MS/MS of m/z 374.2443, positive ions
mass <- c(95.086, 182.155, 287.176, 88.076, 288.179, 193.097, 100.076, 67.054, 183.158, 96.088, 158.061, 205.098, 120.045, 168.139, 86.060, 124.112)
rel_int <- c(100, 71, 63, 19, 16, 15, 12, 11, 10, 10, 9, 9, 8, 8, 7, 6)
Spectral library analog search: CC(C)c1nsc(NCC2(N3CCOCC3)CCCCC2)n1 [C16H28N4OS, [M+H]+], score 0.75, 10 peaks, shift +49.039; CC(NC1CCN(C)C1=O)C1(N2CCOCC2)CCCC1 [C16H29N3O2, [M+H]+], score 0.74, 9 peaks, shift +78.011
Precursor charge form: [M+H]+
Exact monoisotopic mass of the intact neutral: 373.2365
Formulas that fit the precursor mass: C13H33ClFN7O2 (+0.5 ppm), C21H31N3O3 (+1.3 ppm), C18H35N3O3S (-7.7 ppm), C17H27N9O (+8.5 ppm); 29 CHNOPSFCl formulas within 10 ppm
What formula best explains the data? C21H31N3O3
What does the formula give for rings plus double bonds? 8
Write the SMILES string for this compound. N#Cc1ccc(OCC(O)CNCC2(N3CCOCC3)CCCCC2)cc1
MS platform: Bruker timsTOF Pro 2
Energy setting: 40 eV
Collision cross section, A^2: 197.5
